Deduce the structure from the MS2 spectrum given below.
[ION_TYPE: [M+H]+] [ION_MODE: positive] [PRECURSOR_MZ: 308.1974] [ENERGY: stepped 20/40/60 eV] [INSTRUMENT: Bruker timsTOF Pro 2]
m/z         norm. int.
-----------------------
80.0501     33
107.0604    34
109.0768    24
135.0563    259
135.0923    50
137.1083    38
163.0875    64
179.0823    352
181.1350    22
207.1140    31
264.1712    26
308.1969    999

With [M+H]+ as the ion type, we get M = 308.1974 - 1.0073 = 307.1901.
14 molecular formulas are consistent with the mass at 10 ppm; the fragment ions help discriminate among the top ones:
C16H25N3O3 +1.7 ppm, 94%
C11H26ClN7O +4.5 ppm, 44%
C9H22FN9O2 +6.8 ppm, 22%
Preferred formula C16H25N3O3 -- +1.7 ppm, RDBE 6, strongest fragment support.
Can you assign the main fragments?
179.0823 C9H11N2O2+, loss of C7H15NO
163.0875 C9H11N2O+, loss of C7H15NO2
137.1083 C8H13N2+, loss of C8H13NO3
135.0923 C8H11N2+, loss of C8H15NO3
135.0563 C7H7N2O+, loss of C9H19NO2
Cleavage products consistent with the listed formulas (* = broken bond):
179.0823 *C(=O)c1c2c(nn1*)C(C)OC(C)C2
Solution: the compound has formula C16H25N3O3 and SMILES CCn1nc2c(c1C(=O)NCC1CC(O)C1)CC(C)OC2C.
